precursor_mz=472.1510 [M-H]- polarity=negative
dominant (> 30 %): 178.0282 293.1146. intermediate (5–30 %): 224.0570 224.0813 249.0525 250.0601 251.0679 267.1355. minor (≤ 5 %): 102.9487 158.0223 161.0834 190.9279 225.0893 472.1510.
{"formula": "C22H19F4N7O", "fragments": "267.1355 C14H15N6-, 225.0893 C11H9N6-", "smiles": "CC(C)n1nc(-c2ccc(NC(=O)Nc3cc(C(F)(F)F)ccc3F)cc2)c2c(N)ncnc21", "name": "AD80", "instrument": "Orbitrap ID-X", "collision_energy": "stepped or merged NCE 15/20/60"}
